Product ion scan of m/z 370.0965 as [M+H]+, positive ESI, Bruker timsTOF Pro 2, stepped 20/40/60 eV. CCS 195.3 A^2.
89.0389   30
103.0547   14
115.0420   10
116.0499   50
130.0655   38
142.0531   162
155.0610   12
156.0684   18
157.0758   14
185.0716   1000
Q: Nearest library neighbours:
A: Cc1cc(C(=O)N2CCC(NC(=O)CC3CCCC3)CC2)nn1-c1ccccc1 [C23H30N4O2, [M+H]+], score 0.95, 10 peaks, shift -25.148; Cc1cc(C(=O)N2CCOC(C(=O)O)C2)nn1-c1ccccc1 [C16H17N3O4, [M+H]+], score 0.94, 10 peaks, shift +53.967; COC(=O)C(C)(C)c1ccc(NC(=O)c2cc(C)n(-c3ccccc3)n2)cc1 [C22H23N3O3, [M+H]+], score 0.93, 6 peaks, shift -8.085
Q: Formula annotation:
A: C19H16ClN3O3
Q: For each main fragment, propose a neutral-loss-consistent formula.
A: 185.0716 C11H9N2O+; 142.0531 C9H6N2+
Q: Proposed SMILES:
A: O=C(OC)c1ccc(NC(=O)c2cc(C)n(-c3ccccc3)n2)cc1Cl
